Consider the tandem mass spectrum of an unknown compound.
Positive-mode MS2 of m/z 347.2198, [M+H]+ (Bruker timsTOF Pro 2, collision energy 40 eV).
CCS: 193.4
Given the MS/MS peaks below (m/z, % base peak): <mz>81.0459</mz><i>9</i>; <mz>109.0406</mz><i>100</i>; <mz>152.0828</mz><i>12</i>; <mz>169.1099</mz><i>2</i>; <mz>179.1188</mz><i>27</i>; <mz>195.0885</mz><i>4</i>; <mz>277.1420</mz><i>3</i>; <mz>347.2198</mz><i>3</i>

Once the [M+H]+ adduct is accounted for, M = 347.2198 - 1.0073 = 346.2125 Da.
formula_candidates=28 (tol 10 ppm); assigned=C17H26N6O2; error=+2.3 ppm; rdbe=8
Fragment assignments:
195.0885 C8H11N4O2+, loss of C9H16N2
179.1188 C10H15N2O+, loss of C7H12N4O
152.0828 C7H10N3O+, loss of C10H17N3O
109.0406 C5H5N2O+, loss of C12H22N4O
81.0459 C4H5N2+, loss of C13H22N4O2
Final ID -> CCC(CC)n1ncc(C(=O)NCc2cnc(COC)nc2N)c1C | C17H26N6O2
